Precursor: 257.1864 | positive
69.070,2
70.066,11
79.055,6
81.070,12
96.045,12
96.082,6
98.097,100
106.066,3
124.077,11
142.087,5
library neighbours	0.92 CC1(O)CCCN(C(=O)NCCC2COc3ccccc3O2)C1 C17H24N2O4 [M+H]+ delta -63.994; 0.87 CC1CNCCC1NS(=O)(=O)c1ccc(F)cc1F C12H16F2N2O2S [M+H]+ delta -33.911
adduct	[M+H]+
candidate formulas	C13H24N2O3 (+1.7 ppm), C11H21FN6 (-8.0 ppm), C13H24F4 (-8.9 ppm)
formula	C13H24N2O3
smiles	C1COCCCC1NC(=O)N1CCCC(C)(O)C1
instrument	Bruker timsTOF Pro 2
collision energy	40 eV
ccs	157.4
